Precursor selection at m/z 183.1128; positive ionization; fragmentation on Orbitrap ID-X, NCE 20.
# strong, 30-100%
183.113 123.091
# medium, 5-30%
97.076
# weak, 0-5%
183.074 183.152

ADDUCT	[M+H]+
CANDIDATE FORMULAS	C9H14N2O2 (0.0 ppm), C4H15ClN6 (+4.7 ppm)
FORMULA	C9H14N2O2
SMILES	Cc1n[nH]c(C)c1C(C)CC(=O)O
